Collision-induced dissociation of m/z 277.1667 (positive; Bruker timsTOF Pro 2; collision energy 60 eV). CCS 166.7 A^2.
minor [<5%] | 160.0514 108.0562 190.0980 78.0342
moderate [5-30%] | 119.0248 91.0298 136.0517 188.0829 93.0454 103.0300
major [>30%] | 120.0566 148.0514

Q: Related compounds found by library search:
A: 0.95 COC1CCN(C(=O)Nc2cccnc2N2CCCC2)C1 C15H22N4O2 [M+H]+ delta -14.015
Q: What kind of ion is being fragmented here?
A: [M+H]+
Q: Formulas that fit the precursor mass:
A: C14H20N4O2 (+2.9 ppm), C14H28OS2 (+4.6 ppm), C9H20F4N4O (+7.6 ppm); 9 CHNOPSFCl formulas within 10 ppm
Q: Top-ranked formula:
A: C14H20N4O2
Q: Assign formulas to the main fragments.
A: 148.0514 C7H6N3O+, 136.0517 C6H6N3O+, 120.0566 C6H6N3+, 119.0248 C6H3N2O+, 91.0298 C5H3N2+
Q: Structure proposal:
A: CC1(O)CN(C(=O)Nc2cccnc2N2CCCC2)C1
